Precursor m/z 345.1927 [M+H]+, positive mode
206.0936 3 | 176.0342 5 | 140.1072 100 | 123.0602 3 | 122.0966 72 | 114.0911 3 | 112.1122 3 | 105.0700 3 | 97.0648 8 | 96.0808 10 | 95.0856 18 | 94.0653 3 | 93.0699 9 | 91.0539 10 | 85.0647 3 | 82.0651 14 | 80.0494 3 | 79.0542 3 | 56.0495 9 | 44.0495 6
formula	C18H24N4O3
smiles	CC1(c2cccc(NC(=O)CCC3CCNCC3)c2)NC(=O)NC1=O
instrument	Orbitrap ID-X
collision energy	45% (normalized)
